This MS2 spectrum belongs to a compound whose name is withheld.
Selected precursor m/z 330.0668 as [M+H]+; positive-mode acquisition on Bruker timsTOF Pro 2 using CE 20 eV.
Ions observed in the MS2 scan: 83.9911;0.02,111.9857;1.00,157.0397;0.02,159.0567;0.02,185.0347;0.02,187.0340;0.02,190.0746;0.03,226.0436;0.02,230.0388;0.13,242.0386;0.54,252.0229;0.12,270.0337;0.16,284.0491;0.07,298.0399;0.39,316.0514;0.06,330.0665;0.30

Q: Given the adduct [M+H]+, what is the neutral mass? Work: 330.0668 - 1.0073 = 329.0595 Da.
Entry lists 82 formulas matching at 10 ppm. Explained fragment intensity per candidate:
C11H12FN5O4S +0.4 ppm, 72%
C8H17Cl2N7OS +0.9 ppm, 66%
C9H14F3N5OS2 +1.0 ppm, 68%
C8H10F3N5O6 +3.7 ppm, 61%
C14H11N5O3S +3.8 ppm, 98%
Going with C14H11N5O3S here - most fragments fit it, +3.8 ppm off, RDBE 12.
Sub-formulas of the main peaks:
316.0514 C13H10N5O3S+, loss of CH2
298.0399 C13H8N5O2S+, loss of methanol (CH4O)
111.9857 C4H2NOS+, loss of C10H10N4O2
Our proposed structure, COC(=O)c1cn(-c2cccc(NC(=O)c3cscn3)c2)nn1, matches the formula C14H11N5O3S.
